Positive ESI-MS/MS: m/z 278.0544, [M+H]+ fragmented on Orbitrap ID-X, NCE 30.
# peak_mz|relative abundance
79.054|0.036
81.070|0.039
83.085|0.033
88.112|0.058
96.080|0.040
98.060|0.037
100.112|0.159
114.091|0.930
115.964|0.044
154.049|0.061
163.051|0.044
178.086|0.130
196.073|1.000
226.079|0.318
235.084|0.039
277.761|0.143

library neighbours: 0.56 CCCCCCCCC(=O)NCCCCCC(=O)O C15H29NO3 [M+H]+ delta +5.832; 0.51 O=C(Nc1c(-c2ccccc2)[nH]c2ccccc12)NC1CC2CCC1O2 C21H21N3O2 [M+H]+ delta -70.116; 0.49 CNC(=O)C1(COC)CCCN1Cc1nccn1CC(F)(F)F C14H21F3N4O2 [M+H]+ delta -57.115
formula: C6H17NO7P2
fragments: 196.073 C6H15NO4P+; 163.051 C6H12O3P+; 114.091 C6H12NO+; 100.112 C6H14N+; 88.112 C5H14N+
